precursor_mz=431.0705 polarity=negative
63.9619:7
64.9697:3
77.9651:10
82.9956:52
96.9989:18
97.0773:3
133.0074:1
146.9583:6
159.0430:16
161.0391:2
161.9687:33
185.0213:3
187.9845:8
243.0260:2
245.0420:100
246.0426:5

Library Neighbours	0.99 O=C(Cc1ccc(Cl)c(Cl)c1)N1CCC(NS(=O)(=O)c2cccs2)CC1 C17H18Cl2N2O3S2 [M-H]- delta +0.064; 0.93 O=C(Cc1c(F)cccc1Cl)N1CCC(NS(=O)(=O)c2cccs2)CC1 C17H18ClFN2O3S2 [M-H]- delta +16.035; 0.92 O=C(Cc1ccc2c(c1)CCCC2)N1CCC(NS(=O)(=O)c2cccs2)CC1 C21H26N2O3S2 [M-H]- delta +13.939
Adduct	[M-H]-
Neutral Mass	432.0789
Formula	C18H19F3N2O3S2
Fragments	187.9845 C6H6NO2S2-, 161.9687 C4H4NO2S2-, 146.9583 C4H3O2S2-, 82.9956 C4H3S-, 77.9651 NO2S-, 63.9619 O2S-
Smiles	O=C(Cc1cccc(C(F)(F)F)c1)N1CCC(NS(=O)(=O)c2cccs2)CC1
Instrument	Bruker timsTOF Pro 2
Collision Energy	60 eV
Ccs	201.1
